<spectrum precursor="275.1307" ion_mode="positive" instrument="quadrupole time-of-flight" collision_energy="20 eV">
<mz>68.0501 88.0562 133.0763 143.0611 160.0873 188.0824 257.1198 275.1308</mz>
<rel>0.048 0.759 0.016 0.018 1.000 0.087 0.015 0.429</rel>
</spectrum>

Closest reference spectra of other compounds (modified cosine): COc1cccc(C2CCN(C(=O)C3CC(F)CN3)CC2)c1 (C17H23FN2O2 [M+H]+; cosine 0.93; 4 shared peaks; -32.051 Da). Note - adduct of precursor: [M+H]+. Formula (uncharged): C14H15FN4O. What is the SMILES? c1(-n2cc(NC(=O)C3CC(F)CN3)cn2)ccccc1.
